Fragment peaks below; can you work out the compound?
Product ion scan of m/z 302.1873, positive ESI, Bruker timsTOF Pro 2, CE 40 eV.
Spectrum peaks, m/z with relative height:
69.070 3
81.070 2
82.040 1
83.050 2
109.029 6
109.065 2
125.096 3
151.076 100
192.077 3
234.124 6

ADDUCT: [M+H]+
FRAGMENTS: 234.124 C12H16N3O2+, 151.076 C9H11O2+, 109.029 C6H5O2+
FORMULA: C17H23N3O2
SMILES: Cc1oc(C(C)C)cc1C(=O)Nc1cnn(C(C)C2CC2)c1
